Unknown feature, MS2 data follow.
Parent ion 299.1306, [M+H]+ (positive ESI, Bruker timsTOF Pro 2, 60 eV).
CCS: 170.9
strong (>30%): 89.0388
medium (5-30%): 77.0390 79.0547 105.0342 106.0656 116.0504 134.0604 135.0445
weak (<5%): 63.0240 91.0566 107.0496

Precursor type [M+H]+; M(neutral) = 299.1306 - 1.0073 = 298.1233 Da.
formula_candidates=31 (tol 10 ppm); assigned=C16H15FN4O; error=+1.1 ppm; rdbe=11
Interpreting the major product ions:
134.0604 C8H8NO+, loss of C8H8FN3
107.0496 C7H7O+, loss of C9H9FN4
106.0656 C7H8N+, loss of C9H8FN3O
105.0342 C7H5O+, loss of C9H11FN4; benzoyl
89.0388 C7H5+, loss of C9H11FN4O
79.0547 C6H7+, loss of C10H9FN4O
77.0390 C6H5+, loss of C10H11FN4O; phenyl
Likely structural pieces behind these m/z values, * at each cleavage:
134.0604 *C(=O)c1ccc(CN)cc1
107.0496 *C(=O)c1ccc(*)cc1
106.0656 *c1ccc(CN)cc1
105.0342 *C(=O)c1ccc(*)cc1
Final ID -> c1(CN)ccc(C(=O)Nc2nc3cc(F)ccc3n2C)cc1 | C16H15FN4O
